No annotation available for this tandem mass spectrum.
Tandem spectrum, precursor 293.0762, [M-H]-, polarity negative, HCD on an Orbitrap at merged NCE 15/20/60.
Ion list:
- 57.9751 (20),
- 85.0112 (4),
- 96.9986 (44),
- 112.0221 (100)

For [M-H]- the neutral molecule weighs 293.0762 + 1.0073 = 294.0835.
27 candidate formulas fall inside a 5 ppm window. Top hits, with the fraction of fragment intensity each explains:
C14H15FN2O2S -1.2 ppm, 100%
C17H14N2OS +2.7 ppm, 100%
C7H15FN8S2 -3.5 ppm, 100%
C9H18N4O3S2 +4.9 ppm, 100%
Both C14H15FN2O2S and C17H14N2OS annotate the same product ions, yet the formula is C14H15FN2O2S (-1.2 ppm, RDBE 8).
Fragment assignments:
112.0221 C5H6NS-, loss of C9H8FNO2
96.9986 C4H3NS-, loss of C10H11FNO2
Annotation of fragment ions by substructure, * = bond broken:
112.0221 *Cc1cnc(C)s1
96.9986 *c1cnc(C)s1
Hence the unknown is Cc1ncc(CN(C)C(C(=O)O)c2ccccc2F)s1, corresponding to C14H15FN2O2S.
